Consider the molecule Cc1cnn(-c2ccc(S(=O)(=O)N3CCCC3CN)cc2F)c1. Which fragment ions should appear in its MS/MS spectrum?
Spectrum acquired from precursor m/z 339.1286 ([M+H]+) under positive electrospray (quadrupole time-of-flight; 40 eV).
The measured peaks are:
large: 175.0671 [C10H8FN2+] 191.0618 | medium: 239.0290 [C10H8FN2O2S+] 148.0558 | small: 135.0357 84.0812 [C5H10N+] 163.0670 [C9H8FN2+]
CCS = 185.7
